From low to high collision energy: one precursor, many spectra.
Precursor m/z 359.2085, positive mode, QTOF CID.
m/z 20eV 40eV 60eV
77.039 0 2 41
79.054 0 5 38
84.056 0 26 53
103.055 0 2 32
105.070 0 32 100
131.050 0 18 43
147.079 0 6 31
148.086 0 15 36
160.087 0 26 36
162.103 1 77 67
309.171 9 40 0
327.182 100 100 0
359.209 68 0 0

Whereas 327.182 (C18H23N4O2+) is the most intense fragment under gentle conditions, 105.070 (C8H9+) prevails under harsh ones.
Which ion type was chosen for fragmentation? [M+H]+
Write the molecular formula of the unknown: C19H26N4O3
Proposed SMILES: COCc1cccc(CC(=O)NCC2CC(c3nncn3C)CC2O)c1
